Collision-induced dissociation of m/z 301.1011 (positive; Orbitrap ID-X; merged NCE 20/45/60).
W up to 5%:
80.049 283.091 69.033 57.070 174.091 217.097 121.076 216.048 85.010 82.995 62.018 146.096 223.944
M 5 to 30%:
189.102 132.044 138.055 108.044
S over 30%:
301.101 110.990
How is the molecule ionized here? [M+H]+. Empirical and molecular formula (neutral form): C16H16N2O2S. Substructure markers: 57.070 = butyl cation. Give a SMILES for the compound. Cc1cc(NC(=O)c2ccsc2)ccc1N1CCCC1=O.
